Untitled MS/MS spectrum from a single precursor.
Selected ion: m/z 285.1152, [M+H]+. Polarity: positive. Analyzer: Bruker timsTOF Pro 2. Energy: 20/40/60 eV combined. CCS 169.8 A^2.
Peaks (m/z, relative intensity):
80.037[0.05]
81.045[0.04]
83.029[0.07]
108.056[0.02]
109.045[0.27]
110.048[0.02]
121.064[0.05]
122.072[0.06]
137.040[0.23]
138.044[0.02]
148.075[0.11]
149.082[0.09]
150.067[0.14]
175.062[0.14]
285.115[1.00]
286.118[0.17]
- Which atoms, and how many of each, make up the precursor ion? C15H14FN4O+
- Which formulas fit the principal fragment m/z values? 175.062 C8H7N4O+; 149.082 C7H9N4+; 137.040 C8H6FO+; 121.064 C8H9O+; 109.045 C7H6F+
- Key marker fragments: 109.045 = fluorobenzyl
- Molecular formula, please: C15H13FN4O
- Compound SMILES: Cc1nc2ccc(NC(=O)c3ccc(F)c(C)c3)cn2n1
